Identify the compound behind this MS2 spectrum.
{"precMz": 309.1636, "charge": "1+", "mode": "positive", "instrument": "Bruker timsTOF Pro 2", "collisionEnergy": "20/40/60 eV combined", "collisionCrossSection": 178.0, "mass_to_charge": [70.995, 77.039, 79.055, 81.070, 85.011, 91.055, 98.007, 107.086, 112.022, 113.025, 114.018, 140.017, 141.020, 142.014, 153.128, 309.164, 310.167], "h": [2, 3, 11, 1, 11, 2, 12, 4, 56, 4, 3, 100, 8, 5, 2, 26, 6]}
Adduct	[M+H]+
Formula	C16H24N2O2S
Smiles	C(C)OC1CC(NC(=O)CCc2cscn2)C12CCCC2
